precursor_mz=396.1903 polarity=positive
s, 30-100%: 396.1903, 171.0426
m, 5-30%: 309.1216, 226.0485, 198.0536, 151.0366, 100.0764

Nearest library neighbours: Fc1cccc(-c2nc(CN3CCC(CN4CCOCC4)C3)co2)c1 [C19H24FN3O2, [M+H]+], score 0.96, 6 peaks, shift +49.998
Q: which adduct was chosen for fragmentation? [M+H]+
Formula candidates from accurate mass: C20H24F3N3O2 (+2.4 ppm), C15H30F4NO4P (-4.6 ppm), C13H29F4N5S2 (+7.5 ppm), C19H32ClF2NOS (-7.8 ppm), C14H29F4N3O3S (-9.0 ppm); 87 CHNOPSFCl formulas within 10 ppm
What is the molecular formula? C20H24F3N3O2
Observed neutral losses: C4H9NO (morpholine) to 309.1216
Substructure-indicative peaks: 100.0764 = methylene-morpholinium
SMILES: FC(F)(F)c1ccc(-c2nc(CN3CCC(CN4CCOCC4)C3)co2)cc1
Name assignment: 4-{[1-({2-[4-(trifluoromethyl)phenyl]-1,3-oxazol-4-yl}methyl)pyrrolidin-3-yl]methyl}morpholine
Instrument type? Bruker timsTOF Pro 2
CE: stepped 20/40/60 eV
CCS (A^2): 188.8
